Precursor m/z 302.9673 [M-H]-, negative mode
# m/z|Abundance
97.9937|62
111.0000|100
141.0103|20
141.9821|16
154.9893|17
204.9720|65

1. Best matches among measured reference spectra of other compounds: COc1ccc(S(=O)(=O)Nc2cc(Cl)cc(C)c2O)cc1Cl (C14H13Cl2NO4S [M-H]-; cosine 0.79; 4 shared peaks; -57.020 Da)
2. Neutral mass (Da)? 303.9743
3. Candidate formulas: C8H3ClF2N6OS (0.0 ppm), C10H9ClN2O3S2 (+0.9 ppm), C7H10ClFN2O4S2 (-2.9 ppm); 32 CHNOPSFCl formulas within 5 ppm
4. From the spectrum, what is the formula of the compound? C10H9ClN2O3S2
5. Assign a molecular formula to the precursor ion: C10H8ClN2O3S2-
6. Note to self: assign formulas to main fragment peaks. 111.0000 C6H4Cl-
7. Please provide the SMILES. COc1cc(S(=O)(=O)Nc2nccs2)ccc1Cl
8. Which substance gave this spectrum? 4-chloro-3-methoxy-N-(1,3-thiazol-2-yl)benzenesulfonamide
9. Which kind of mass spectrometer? Orbitrap ID-X
10. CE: 60% (normalized)
